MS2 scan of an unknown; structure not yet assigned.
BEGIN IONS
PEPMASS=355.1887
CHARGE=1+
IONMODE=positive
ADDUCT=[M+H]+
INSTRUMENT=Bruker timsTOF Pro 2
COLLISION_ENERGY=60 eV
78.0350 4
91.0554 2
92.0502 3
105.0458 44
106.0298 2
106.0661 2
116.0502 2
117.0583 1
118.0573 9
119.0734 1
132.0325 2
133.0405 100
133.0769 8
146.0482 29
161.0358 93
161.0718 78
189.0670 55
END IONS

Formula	C18H22N6O2
Smiles	CCn1c(=O)[nH]c2cc(C(=O)N3CCC(c4nncn4C)CC3)ccc21
